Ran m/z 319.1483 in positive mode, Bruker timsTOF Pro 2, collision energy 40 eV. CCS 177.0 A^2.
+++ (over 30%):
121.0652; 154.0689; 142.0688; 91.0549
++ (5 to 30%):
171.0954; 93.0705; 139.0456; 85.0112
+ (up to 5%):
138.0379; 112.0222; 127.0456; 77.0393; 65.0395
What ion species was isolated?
[M+H]+
Anyone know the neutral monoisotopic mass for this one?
318.1402
Which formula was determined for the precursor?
C17H23N2O2S+
Which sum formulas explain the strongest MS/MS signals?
171.0954 C8H15N2S+; 154.0689 C8H12NS+; 142.0688 C7H12NS+; 121.0652 C8H9O+; 91.0549 C7H7+
What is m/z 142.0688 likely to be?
C7H12NS+
Anyone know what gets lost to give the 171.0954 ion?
C9H8O2
Any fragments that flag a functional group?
91.0549 = benzyl/tropylium
What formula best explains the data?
C17H22N2O2S
Degree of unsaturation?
8
Which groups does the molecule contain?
amide, methoxy, benzene ring, thiazole
Annotated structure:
COc1ccccc1CC(=O)NCCc1csc(C(C)C)n1
What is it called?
2-(2-methoxyphenyl)-N-{2-[2-(propan-2-yl)-1,3-thiazol-4-yl]ethyl}acetamide
